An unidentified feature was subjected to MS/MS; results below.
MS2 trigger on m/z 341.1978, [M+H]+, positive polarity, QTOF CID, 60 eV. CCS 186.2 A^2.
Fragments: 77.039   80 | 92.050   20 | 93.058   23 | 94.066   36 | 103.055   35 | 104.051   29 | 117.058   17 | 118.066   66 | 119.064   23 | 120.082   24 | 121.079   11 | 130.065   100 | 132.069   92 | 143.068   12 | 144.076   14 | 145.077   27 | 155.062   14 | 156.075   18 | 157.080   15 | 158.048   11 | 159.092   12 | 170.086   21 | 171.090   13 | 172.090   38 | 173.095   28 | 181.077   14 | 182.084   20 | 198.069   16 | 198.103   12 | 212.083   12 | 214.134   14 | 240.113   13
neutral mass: 340.1899
precursor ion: C19H25N4O2+
fragments: 172.090 C10H10N3+; 94.066 C6H8N+; 77.039 C6H5+
diagnostic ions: 77.039 = phenyl
formula: C19H24N4O2
rdbe: 10
groups: alcohol; urea; benzene ring; pyrazole
smiles: C1CC1(CO)CNC(=O)Nc1c(C)c(C2CC2)nn1-c1ccccc1
